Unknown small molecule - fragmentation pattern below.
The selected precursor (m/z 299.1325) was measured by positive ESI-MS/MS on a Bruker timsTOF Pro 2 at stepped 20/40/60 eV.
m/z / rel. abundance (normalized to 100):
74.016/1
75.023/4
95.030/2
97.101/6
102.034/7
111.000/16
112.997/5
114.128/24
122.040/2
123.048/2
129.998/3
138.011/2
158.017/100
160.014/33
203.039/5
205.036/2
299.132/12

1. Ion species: [M+H]+
2. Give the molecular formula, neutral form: C15H20ClFN2O
3. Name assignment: 2-[(4-chloro-2-fluorophenyl)amino]-N-(4-methylcyclohexyl)acetamide
4. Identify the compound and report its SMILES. CC1CCC(NC(=O)CNc2ccc(Cl)cc2F)CC1
